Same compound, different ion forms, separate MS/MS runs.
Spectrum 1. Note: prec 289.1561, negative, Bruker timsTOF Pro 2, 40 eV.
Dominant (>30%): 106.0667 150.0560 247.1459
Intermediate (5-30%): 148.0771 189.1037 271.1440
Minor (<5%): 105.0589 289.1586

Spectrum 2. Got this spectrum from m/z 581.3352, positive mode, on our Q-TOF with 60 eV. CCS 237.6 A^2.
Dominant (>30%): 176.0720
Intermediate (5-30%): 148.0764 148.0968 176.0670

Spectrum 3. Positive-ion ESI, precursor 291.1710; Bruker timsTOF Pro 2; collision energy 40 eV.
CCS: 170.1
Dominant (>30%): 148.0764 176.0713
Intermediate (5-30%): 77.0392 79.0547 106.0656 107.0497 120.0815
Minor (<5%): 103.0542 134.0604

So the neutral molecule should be 290.1634 from 289.1561 as [M-H]-, 290.1640 from 581.3352 as [2M+H]+, 290.1637 from 291.1710 as [M+H]+.
- Which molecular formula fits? C16H22N2O3
- Which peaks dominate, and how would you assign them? from the [M+H]+ precursor, 176.0713 C10H10NO2+; 148.0764 C9H10NO+; 107.0497 C7H7O+; 106.0656 C7H8N+; 79.0547 C6H7+
- Translate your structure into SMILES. CC(=O)Nc1cc(C(=O)N2CC(C)OC(C)C2)ccc1C
- What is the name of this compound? N-[5-(2,6-dimethylmorpholine-4-carbonyl)-2-methylphenyl]acetamide
